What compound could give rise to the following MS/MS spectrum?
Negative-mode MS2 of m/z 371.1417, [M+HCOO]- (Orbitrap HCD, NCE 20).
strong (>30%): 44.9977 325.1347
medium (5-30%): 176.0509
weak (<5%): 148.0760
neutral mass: 326.1431
formula: C19H19FN2O2
rdbe: 11
smiles: O=C(CCc1ccccc1)NC1CC(=O)N(c2ccc(F)cc2)C1
